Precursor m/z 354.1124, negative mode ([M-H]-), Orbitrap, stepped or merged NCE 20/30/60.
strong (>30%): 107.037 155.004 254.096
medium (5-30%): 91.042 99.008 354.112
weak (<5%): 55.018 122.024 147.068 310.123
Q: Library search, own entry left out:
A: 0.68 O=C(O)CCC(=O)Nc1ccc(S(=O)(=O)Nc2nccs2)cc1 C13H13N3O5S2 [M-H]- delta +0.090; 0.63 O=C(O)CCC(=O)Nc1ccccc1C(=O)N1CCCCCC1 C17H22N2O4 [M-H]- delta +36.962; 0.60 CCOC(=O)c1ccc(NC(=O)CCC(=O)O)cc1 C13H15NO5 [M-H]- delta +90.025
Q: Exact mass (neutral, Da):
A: 355.1202
Q: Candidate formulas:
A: C18H18ClN5O (-0.9 ppm), C15H21N3O5S (-1.5 ppm), C15H24ClF2NO2S (+3.5 ppm); 39 CHNOPSFCl formulas within 5 ppm
Q: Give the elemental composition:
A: C15H21N3O5S
Q: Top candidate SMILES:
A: CN1CCN(S(=O)(=O)c2ccc(NC(=O)CCC(=O)O)cc2)CC1
